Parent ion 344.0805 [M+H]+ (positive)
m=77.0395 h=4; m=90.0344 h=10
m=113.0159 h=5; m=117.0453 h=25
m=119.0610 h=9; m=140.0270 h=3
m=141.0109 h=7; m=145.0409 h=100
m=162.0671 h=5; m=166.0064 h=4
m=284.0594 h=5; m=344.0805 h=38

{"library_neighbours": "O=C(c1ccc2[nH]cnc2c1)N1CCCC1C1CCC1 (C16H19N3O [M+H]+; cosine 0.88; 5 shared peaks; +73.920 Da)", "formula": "C17H14ClN3O3", "rdbe": "12", "smiles": "O=C(O)CC(NC(=O)c1ccc2[nH]ncc2c1)c1cccc(Cl)c1", "instrument": "Bruker timsTOF Pro 2", "collision_energy": "stepped 20/40/60 eV", "ccs": "193.9"}
